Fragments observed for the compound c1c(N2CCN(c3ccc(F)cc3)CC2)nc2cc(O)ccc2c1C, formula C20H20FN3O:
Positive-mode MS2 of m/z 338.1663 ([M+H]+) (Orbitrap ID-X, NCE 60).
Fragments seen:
91.0537 [6], 103.0538 [3] "C8H7+", 122.0395 [6] "C7H5FN+", 130.0646 [7] "C9H8N+", 136.0553 [5] "C8H7FN+", 138.0709 [12] "C8H9FN+", 158.0595 [13] "C10H8NO+", 174.0910 [3], 199.0862 [3] "C12H11N2O+", 201.1018 [100] "C12H13N2O+", 227.1177 [8] "C14H15N2O+"
